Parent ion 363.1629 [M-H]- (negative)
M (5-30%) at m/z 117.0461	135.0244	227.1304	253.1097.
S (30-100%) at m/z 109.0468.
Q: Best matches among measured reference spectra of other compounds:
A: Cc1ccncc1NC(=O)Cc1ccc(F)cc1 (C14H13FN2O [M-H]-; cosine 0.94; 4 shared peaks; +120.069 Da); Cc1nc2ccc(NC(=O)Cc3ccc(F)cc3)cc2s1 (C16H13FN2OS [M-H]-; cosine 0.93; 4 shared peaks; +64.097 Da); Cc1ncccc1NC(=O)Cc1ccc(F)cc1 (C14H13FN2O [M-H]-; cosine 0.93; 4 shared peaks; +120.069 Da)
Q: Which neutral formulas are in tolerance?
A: C21H21FN4O (+0.7 ppm), C13H25F5N4S (-5.0 ppm), C16H24N6O2S (+5.6 ppm), C23H24O4 (+7.5 ppm), C12H25ClN8O3 (-10.0 ppm); 67 CHNOPSFCl formulas within 10 ppm
Q: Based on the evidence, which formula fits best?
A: C21H21FN4O
Q: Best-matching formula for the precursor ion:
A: C21H20FN4O-
Q: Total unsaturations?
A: 13
Q: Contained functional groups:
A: amide, benzene ring, aryl fluoride
Q: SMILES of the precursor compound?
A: O=C(Cc1ccc(F)cc1)Nc1ccc(-c2nnc3n2CCCCC3)cc1
Q: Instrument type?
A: Bruker timsTOF Pro 2
Q: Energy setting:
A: 40 eV
Q: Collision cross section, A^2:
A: 201.6
